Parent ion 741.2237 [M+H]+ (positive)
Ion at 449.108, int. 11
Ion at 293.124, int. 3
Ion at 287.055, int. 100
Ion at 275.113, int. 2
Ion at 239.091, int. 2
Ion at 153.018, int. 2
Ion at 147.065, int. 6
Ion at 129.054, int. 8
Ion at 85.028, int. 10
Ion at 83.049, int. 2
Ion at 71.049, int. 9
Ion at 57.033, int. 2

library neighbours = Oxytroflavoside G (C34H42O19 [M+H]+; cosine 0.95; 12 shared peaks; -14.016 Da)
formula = C33H40O19
fragments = 449.108 C21H21O11+, 287.055 C15H11O6+, 129.054 C6H9O3+, 85.028 C4H5O2+, 71.049 C4H7O+
class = Phenylpropanoids and polyketides > Flavonoids > Flavonoid glycosides
np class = Shikimates and Phenylpropanoids > Flavonoids
smiles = c1(=O)c(OC2OC(COC3OC(C)C(O)C(O)C3O)C(O)C(O)C2OC2OC(C)C(O)C(O)C2O)c(-c2ccc(O)cc2)oc2cc(O)cc(O)c12
name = Clitorin
reported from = Lysimachia nummularia, Lysimachia fortunei, Lysimachia christinae, Ginkgo biloba and others
instrument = Orbitrap ID-X
collision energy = stepped or merged NCE 15/20/60
